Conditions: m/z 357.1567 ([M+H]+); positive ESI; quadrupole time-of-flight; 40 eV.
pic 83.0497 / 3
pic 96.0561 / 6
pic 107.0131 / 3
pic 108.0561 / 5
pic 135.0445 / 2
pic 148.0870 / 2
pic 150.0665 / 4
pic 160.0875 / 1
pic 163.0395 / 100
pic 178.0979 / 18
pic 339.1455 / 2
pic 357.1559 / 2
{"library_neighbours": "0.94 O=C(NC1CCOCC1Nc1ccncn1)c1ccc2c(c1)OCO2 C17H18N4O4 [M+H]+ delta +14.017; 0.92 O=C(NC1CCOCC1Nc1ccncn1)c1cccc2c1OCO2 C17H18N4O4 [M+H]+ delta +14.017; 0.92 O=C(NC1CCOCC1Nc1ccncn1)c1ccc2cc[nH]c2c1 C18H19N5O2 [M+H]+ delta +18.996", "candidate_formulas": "C18H20N4O4 (+2.7 ppm), C17H31Cl2FS (-3.7 ppm), C11H17FN10O3 (+7.1 ppm); 68 CHNOPSFCl formulas within 10 ppm", "formula": "C18H20N4O4", "fragments": "178.0979 C9H12N3O+, 163.0395 C9H7O3+, 150.0665 C7H8N3O+, 108.0561 C5H6N3+, 96.0561 C4H6N3+", "smiles": "O=C(NC1CCOCC1Nc1ccncn1)c1cccc2c1OCCO2"}
